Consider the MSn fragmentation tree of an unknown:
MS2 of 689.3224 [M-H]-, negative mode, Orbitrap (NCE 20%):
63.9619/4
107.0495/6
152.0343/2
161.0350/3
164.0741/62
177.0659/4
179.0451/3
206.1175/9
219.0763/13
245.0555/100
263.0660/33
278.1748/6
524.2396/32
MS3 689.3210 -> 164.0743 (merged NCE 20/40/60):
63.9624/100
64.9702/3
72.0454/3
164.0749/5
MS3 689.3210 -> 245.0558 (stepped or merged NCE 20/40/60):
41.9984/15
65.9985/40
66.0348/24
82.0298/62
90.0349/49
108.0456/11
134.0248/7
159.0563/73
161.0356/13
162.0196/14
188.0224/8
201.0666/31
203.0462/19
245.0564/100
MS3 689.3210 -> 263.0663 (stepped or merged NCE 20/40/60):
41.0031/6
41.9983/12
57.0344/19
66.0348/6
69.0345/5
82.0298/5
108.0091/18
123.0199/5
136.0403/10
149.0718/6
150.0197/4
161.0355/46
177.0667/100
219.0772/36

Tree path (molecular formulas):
C34H49N4O9S- -(C28H35N3O7)-> C6H14NO2S-
{"formula": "C34H50N4O9S", "smiles": "CCN(CC)CCS(=O)(=O)C1CCN2C(=O)c3coc(n3)CC(=O)CC(O)C=C(C)C=CCNC(=O)C=CC(C)C(C(C)C)OC(=O)C12", "name": "Dalfopristin"}
